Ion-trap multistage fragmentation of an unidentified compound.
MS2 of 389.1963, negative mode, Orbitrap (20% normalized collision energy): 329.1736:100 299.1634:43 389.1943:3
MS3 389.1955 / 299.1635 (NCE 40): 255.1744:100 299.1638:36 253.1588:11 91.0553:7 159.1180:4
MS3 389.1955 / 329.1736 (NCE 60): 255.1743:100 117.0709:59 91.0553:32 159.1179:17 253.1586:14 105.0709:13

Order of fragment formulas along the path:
C22H29O6-, minus C3H6O3 gives C19H23O3-
C22H29O6-, minus C2H4O2 gives C20H25O4-
adduct	[M-H]-
formula	C22H30O6
smiles	CC(=O)OC1C=C(C(=O)O)C2(CO)CCC(C)C(C)(CCc3ccoc3)C2C1
